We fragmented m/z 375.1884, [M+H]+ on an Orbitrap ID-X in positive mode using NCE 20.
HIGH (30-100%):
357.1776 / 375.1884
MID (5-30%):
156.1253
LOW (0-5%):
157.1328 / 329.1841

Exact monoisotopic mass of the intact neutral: 374.1817. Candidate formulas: C22H28FO2P (+0.1 ppm), C12H26F3N6O2P (+1.1 ppm), C18H25F3N2O3 (-1.6 ppm), C21H27FN2OS (-4.5 ppm), C16H24F6N2O (+4.9 ppm); 37 CHNOPSFCl formulas within 5 ppm. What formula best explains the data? C18H25F3N2O3. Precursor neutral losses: H2O (water) to 357.1776. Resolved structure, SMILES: C(C(C)O)N1CCN(C(=O)C(C)(O)c2ccccc2C(F)(F)F)CC1C.
